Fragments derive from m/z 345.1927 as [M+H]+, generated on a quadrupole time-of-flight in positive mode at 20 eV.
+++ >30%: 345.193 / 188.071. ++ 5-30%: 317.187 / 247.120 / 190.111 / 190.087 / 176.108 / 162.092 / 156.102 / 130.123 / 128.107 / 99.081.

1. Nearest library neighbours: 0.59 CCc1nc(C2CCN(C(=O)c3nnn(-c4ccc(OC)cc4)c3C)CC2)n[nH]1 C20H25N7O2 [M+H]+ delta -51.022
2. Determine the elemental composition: C18H24N4O3
3. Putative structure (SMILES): COc1ccc(-n2nnc(C(=O)N(C)C(C)C3CCCO3)c2C)cc1
